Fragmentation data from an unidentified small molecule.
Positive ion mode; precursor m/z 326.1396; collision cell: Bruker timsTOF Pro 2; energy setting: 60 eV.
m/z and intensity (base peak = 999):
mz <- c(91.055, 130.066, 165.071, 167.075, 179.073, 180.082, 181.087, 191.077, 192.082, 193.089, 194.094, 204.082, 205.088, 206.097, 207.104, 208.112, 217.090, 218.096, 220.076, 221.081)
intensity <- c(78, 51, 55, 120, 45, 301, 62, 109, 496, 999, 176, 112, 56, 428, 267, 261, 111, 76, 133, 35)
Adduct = [M+H]+
Formula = C19H19NO4
Smiles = COCC(=O)OCC(=O)N1c2ccccc2CCc2ccccc21
